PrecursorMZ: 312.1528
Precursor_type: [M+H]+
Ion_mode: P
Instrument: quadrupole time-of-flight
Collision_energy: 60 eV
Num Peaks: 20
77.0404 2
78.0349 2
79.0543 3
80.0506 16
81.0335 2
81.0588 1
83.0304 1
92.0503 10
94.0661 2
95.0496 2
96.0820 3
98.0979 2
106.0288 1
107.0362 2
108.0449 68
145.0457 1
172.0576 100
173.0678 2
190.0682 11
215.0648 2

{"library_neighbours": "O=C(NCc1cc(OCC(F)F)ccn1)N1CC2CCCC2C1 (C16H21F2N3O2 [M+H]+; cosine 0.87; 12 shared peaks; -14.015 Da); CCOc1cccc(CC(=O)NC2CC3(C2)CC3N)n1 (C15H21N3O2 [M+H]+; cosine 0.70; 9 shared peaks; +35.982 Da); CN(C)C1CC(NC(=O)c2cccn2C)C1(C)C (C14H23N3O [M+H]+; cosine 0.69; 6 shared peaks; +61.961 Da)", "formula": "C15H19F2N3O2", "fragments": "172.0576 C8H8F2NO+; 108.0449 C6H6NO+", "smiles": "c1(OCC(F)F)ccnc(CNC(=O)N2CCC(=C)CC2)c1"}
